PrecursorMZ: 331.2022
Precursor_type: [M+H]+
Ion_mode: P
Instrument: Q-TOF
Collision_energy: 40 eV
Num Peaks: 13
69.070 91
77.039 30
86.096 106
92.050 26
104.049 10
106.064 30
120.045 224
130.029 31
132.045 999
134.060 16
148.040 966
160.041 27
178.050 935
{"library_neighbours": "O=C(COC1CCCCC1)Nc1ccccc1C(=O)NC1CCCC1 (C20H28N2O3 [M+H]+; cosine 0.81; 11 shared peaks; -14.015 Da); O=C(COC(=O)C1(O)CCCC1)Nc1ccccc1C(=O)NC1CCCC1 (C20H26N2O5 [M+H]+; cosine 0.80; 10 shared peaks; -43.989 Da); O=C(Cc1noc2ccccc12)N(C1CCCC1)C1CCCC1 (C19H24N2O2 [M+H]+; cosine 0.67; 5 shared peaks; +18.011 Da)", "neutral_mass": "330.1943", "candidate_formulas": "C19H26N2O3 (+1.8 ppm), C17H28F2N2S (+2.4 ppm), C12H23FN8O2 (+6.4 ppm); 26 CHNOPSFCl formulas within 10 ppm", "formula": "C19H26N2O3", "fragments": "178.050 C9H8NO3+; 148.040 C8H6NO2+; 132.045 C8H6NO+; 130.029 C8H4NO+; 120.045 C7H6NO+; 106.064 C7H8N+; 86.096 C5H12N+; 69.070 C5H9+", "smiles": "O=C(COC1CCCC1)Nc1ccccc1C(=O)NC1CCCC1"}
